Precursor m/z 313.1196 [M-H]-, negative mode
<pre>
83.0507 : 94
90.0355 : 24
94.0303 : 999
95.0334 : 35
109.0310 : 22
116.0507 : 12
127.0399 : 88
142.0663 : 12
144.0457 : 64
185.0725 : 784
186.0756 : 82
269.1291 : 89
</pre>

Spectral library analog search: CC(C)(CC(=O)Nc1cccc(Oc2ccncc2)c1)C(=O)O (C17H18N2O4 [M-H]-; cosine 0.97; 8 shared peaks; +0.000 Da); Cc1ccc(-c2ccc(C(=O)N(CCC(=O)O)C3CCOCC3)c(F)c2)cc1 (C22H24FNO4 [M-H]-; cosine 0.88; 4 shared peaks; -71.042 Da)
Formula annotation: C17H18N2O4
Formula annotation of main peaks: 269.1291 C16H17N2O2-, 185.0725 C11H9N2O-, 127.0399 C6H7O3-, 94.0303 C5H4NO-, 83.0507 C5H7O-
Resolved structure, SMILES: C(=O)(O)C(C)(C)CC(=O)Nc1cccc(Oc2ccccn2)c1
Best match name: 2,2-dimethyl-3-{[3-(pyridin-2-yloxy)phenyl]carbamoyl}propanoic acid
Instrument: Bruker timsTOF Pro 2
CE: 40 eV
CCS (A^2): 180.5
